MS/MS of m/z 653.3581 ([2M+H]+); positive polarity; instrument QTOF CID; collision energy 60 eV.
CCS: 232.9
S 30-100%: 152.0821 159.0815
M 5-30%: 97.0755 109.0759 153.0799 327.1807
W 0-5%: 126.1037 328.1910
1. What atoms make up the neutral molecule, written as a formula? C18H22N4O2
2. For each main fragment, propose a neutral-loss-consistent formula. 327.1807 C18H23N4O2+, 159.0815 C11H11O+, 152.0821 C7H10N3O+
3. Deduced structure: Cc1cc(CNC(=O)NC(C)c2oc3ccccc3c2C)n(C)n1
